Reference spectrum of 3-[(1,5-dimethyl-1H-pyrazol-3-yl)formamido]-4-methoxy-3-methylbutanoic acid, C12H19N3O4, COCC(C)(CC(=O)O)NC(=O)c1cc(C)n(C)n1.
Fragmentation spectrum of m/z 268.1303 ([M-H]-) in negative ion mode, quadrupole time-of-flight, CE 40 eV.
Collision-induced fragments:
MAJOR (>30%): m/z 138.0675 [C6H8N3O-]
MODERATE (5-30%): m/z 95.0619 [C5H7N2-] 120.0551 [C6H6N3-] 192.1119 197.0263 97.0267
